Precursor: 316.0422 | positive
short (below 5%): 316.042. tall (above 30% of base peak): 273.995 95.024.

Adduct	[M+H]+
Neutral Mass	315.0341
Formula	C13H12Cl2FN3O
Fragments	273.995 C10H7Cl2FN3O+, 95.024 C4H3N2O+
Smiles	CC(C)n1nccc1C(=O)Nc1cc(Cl)c(F)c(Cl)c1
Name	N-(3,5-dichloro-4-fluorophenyl)-1-(propan-2-yl)-1H-pyrazole-5-carboxamide
Instrument	Bruker timsTOF Pro 2
Collision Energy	20 eV
Ccs	175.3
